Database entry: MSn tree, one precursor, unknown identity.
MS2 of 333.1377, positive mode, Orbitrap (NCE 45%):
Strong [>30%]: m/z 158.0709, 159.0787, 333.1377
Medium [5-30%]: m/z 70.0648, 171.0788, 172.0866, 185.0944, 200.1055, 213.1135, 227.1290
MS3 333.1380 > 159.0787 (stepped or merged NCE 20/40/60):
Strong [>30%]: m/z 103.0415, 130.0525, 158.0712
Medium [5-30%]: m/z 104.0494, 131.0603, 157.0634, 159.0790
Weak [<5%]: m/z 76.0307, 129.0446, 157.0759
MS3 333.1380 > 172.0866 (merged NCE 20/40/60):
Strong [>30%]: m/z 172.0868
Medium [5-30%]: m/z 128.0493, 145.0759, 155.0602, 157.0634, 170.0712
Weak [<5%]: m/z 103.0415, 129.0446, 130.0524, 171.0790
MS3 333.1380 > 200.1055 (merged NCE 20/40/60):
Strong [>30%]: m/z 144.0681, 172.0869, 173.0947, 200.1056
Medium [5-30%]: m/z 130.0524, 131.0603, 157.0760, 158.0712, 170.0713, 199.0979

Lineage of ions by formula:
C16H21N4O2S+ -(C7H12NO2S)-> C9H9N3+
C16H21N4O2S+ -(C6H11NO2S)-> C10H10N3+
C16H21N4O2S+ -(C5H9O2S)-> C11H12N4+
State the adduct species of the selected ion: [M+H]+
Which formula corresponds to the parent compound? C16H20N4O2S
Output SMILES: CN(C1CCN(c2ncnc3ccccc23)C1)S(=O)(=O)C1CC1
